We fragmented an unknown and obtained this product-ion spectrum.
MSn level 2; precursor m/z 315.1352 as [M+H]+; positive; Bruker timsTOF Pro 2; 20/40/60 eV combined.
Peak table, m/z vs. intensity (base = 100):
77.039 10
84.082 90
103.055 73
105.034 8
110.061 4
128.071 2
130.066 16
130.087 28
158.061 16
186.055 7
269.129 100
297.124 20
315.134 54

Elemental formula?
C17H18N2O4
Top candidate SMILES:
C1CCC(C(=O)O)N(C(=O)Cc2coc(-c3ccccc3)n2)C1
